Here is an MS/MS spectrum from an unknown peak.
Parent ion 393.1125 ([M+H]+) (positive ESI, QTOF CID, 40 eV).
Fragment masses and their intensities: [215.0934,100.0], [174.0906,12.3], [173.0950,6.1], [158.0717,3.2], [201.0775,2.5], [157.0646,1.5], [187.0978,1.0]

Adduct [M+H]+ -> M = 393.1125 - 1.0073 = 392.1052 Da
Taking C21H17ClN4O2 from the 177 candidates at 10 ppm (+3.1 ppm error, RDBE 15).
Assign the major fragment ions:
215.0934 C11H11N4O+, loss of C10H7ClO
174.0906 C11H12NO+, loss of C10H6ClN3O
158.0717 C9H8N3+, loss of C12H10ClNO2
Candidate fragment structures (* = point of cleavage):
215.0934 *CC(=O)Nc1cccc(-c2nncn2C)c1
158.0717 *c1cccc(-c2nncn2C)c1
This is 2-[(4-chloronaphthalen-1-yl)oxy]-N-[3-(4-methyl-4H-1,2,4-triazol-3-yl)phenyl]acetamide (C21H17ClN4O2): Cn1cnnc1-c1cccc(NC(=O)COc2ccc(Cl)c3ccccc23)c1
